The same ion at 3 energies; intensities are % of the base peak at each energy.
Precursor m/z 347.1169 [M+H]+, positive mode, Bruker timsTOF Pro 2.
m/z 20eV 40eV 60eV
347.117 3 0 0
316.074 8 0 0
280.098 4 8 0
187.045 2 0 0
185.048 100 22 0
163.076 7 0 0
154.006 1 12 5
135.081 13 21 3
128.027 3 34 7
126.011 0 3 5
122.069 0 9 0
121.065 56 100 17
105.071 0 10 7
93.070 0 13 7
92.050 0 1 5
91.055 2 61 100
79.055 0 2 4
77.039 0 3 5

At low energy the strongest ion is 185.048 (C8H10ClN2O+), but at high energy 91.055 (C7H7+) outgrows it.
fragments: 185.048 C8H10ClN2O+; 154.006 C7H5ClNO+; 135.081 C9H11O+; 128.027 C6H7ClN+; 121.065 C8H9O+; 105.071 C8H9+; 93.070 C7H9+; 91.055 C7H7+
formula: C18H19ClN2O3
smiles: CNC(=O)c1ccc(Cl)c(NC(=O)CCc2ccccc2OC)c1
